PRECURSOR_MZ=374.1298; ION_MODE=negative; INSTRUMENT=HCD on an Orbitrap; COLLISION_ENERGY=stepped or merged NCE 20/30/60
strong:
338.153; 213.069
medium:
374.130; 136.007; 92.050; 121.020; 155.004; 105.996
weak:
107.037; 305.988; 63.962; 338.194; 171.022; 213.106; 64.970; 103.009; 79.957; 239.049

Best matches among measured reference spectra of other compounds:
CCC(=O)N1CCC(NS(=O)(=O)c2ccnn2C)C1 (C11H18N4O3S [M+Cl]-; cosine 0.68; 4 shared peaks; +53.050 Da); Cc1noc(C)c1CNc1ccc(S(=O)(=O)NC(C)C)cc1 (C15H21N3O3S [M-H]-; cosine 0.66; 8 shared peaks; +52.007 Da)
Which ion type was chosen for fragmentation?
[M+Cl]-
Theoretical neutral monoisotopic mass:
339.1617
What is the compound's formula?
C16H25N3O3S
Assigned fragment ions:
338.153 C16H24N3O3S-; 121.020 C3H7NO2S-; 105.996 C2H4NO2S-; 92.050 C6H6N-
Contained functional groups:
sulfonamide; urea; benzene ring
Candidate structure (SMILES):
CC(C)NS(=O)(=O)c1ccc(NC(=O)NC2CCCCC2)cc1
